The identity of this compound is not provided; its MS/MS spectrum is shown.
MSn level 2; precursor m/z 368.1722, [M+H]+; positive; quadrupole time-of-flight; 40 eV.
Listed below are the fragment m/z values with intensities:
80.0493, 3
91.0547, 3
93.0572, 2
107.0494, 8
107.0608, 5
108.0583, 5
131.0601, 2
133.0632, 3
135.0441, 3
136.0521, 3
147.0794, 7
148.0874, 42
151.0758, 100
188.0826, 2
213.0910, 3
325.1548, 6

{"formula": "C19H21N5O3", "smiles": "COc1ccc(CCC(=O)Nc2cccc(-n3nnnc3C)c2)cc1OC"}
